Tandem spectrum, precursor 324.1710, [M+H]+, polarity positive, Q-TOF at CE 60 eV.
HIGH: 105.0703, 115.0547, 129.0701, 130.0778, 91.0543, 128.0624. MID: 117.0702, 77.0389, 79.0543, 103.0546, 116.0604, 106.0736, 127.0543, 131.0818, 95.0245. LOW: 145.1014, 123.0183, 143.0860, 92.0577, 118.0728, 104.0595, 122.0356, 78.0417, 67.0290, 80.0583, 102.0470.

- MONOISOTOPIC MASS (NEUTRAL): 323.1634
- Ion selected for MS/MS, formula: C19H22N3O2+
- Key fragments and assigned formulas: 130.0778 C10H10+, 129.0701 C10H9+, 128.0624 C10H8+, 117.0702 C9H9+, 115.0547 C9H7+, 105.0703 C8H9+, 91.0543 C7H7+, 77.0389 C6H5+
- Which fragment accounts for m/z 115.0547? C9H7+
- Product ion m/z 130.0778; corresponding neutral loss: C9H12N3O2
- Any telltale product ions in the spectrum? 91.0543 = benzyl/tropylium, 77.0389 = phenyl
- Molecular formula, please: C19H21N3O2
- DBE: 11
- Enter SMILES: Cc1ccccc1C1CC(N(C(=O)c2ccc(=O)[nH]n2)C2CC2)C1
